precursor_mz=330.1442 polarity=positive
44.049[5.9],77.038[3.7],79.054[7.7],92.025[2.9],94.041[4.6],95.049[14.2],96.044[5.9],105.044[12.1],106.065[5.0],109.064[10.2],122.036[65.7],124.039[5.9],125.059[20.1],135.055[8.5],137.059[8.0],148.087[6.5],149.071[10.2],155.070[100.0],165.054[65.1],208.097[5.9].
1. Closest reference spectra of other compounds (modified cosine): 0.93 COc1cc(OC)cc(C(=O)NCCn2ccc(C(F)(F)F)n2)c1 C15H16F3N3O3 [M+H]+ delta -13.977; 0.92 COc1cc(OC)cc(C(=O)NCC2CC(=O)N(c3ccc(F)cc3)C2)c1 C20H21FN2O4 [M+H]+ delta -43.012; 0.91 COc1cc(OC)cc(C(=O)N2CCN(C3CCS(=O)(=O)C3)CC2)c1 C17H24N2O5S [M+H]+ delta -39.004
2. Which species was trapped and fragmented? [M+H]+
3. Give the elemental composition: C17H19N3O4
4. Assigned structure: COc1cc(OC)cc(C(=O)NCCNC(=O)c2ccccn2)c1
5. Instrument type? Orbitrap ID-X
6. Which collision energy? NCE 60%
